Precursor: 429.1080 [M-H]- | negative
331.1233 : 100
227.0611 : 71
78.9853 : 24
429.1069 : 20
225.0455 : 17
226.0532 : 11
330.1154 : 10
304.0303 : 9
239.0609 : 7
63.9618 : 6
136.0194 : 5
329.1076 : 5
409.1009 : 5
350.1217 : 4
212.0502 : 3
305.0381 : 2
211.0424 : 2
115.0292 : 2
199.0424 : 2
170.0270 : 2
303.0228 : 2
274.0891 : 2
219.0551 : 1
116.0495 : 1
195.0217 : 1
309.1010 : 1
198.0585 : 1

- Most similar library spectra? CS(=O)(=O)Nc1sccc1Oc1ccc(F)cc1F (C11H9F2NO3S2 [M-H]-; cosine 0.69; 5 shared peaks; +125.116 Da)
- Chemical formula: C22H20F2N2O3S
- Interpreted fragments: 409.1009 C22H18FN2O3S-; 331.1233 C21H16FN2O-; 329.1076 C21H14FN2O-; 78.9853 CH3O2S-; 63.9618 O2S-
- Which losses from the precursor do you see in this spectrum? FH (hydrogen fluoride) to 409.1009
- Annotation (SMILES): Cc1ccccc1CN(c1ccc(C(=O)Nc2ccc(F)cc2F)cc1)S(C)(=O)=O
- Instrument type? Orbitrap ID-X
- Collision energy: NCE 20/30/60 merged
